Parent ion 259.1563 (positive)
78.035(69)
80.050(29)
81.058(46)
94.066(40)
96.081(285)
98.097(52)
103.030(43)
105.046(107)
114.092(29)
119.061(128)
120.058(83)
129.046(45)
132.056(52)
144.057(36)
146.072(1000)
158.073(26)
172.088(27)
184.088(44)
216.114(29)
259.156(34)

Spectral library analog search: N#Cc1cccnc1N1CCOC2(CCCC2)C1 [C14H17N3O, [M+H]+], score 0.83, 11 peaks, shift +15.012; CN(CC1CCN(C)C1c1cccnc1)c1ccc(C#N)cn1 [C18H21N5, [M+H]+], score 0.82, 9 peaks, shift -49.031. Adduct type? [M+H]+. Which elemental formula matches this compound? C14H18N4O. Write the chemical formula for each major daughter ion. 146.072 C8H8N3+; 132.056 C7H6N3+; 120.058 C6H6N3+; 119.061 C7H7N2+; 105.046 C6H5N2+; 98.097 C6H12N+; 96.081 C6H10N+; 78.035 C5H4N+. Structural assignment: CN1CCC2OCCN(c3ncccc3C#N)C2C1. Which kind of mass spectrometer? Bruker timsTOF Pro 2. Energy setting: 40 eV. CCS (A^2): 156.2.
